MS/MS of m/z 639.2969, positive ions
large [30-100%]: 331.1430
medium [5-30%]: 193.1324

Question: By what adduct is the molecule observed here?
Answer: [2M+Na]+
Question: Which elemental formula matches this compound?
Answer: C16H21FN2O3
Question: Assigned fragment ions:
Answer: 331.1430 C16H21FN2NaO3+, 193.1324 C11H17N2O+
Question: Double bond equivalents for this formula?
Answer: 7
Question: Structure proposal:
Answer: CC(C)C(=O)NC1CCCN(C(=O)c2c(O)cccc2F)C1
Question: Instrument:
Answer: Bruker timsTOF Pro 2
Question: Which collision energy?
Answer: 20/40/60 eV combined
Question: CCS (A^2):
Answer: 242.5
